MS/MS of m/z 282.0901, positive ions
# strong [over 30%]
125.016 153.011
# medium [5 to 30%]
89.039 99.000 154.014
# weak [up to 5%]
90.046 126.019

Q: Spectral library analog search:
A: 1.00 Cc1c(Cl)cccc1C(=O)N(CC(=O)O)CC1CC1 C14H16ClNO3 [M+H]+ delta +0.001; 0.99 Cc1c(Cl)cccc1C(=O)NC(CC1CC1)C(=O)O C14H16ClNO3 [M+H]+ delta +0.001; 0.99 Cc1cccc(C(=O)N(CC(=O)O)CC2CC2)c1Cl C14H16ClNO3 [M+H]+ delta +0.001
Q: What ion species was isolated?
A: [M+H]+
Q: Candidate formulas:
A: C11H17ClFNO4 (-0.7 ppm), C14H16ClNO3 (+3.4 ppm), C12H12F5NO (-3.8 ppm), C9H16FN3O4S (-6.2 ppm); 34 CHNOPSFCl formulas within 10 ppm
Q: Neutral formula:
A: C14H16ClNO3
Q: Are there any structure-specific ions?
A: 125.016 = chlorobenzyl
Q: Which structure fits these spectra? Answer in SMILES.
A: COC(=O)CN(C(=O)c1ccc(Cl)c(C)c1)C1CC1
Q: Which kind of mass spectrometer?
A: Bruker timsTOF Pro 2
Q: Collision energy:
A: stepped 20/40/60 eV
Q: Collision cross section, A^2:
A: 230.4
